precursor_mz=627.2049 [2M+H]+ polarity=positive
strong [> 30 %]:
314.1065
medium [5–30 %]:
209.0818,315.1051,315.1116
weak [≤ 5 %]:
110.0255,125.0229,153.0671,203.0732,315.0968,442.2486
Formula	C12H13F2N5O3
Fragments	314.1065 C12H14F2N5O3+
Groups	amide
Smiles	Cc1cc(C(=O)N2CCn3c(nn(CC(F)F)c3=O)C2)no1
Instrument	Bruker timsTOF Pro 2
Collision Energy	stepped 20/40/60 eV
Ccs	219.7
